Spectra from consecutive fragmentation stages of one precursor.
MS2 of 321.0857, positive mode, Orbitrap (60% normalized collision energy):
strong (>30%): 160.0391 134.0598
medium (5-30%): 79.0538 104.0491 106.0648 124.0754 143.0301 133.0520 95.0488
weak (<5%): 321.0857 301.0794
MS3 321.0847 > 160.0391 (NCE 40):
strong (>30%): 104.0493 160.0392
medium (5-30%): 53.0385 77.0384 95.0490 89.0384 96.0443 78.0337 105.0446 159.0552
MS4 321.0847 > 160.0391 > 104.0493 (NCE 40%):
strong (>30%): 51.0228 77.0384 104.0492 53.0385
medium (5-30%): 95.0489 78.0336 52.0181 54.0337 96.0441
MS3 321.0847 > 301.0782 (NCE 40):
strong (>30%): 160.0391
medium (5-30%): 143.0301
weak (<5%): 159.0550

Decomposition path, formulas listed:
C16H12F3N2O2+ -(C7H6F3N)-> C9H6NO2+ -(C2O2)-> C7H6N+
C16H12F3N2O2+ -(FH)-> C16H11F2N2O2+
Question: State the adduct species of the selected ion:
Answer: [M+H]+
Question: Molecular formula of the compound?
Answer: C16H11F3N2O2
Question: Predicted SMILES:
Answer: Cc1ccc2oc(C(=O)Nc3ccc(C(F)(F)F)cc3)cc2n1
